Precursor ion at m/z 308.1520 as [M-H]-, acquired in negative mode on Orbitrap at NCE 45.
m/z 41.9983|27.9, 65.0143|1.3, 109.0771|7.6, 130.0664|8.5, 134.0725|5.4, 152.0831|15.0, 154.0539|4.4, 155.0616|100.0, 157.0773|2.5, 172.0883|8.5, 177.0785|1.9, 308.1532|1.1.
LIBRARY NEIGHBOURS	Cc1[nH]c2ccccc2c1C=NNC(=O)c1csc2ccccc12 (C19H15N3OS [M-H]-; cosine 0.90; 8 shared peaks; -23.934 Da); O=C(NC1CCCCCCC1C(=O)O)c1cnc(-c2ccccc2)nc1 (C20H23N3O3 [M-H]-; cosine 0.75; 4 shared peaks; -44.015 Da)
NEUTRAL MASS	309.1590
FORMULA	C17H19N5O
DIAGNOSTIC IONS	41.9983 = cyanate
SMILES	C(=NNC(=O)c1cc(C(C)C)[nH]n1)c1c(C)[nH]c2ccccc12
